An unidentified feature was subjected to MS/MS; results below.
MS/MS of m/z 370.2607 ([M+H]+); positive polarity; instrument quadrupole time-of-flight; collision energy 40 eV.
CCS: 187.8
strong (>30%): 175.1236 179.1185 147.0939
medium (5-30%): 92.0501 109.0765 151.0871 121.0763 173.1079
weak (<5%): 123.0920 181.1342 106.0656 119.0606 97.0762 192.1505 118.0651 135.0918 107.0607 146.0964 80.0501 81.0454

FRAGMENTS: 179.1185 C10H15N2O+; 175.1236 C11H15N2+; 147.0939 C9H11N2+; 109.0765 C6H9N2+; 92.0501 C6H6N+
FORMULA: C21H31N5O
GROUPS: secondary amine, tertiary amine, pyridine, piperidine, pyrazole
SMILES: CCn1cc(C2OCCCC2NC2CCN(Cc3ccncc3)CC2)cn1
